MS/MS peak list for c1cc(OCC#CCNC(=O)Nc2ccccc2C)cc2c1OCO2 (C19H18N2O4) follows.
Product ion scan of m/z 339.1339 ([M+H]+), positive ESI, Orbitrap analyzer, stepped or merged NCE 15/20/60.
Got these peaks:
big peaks, 30-100%: 68.0491 [C4H6N+] / 189.0545 [C11H9O3+] / 201.1021 [C12H13N2O+]
mid-size peaks, 5-30%: 103.0539 [C8H7+] / 107.0726 [C7H9N+] / 108.0804 [C7H10N+] / 206.0810 [C11H12NO3+] / 339.1322 [C19H19N2O4+]
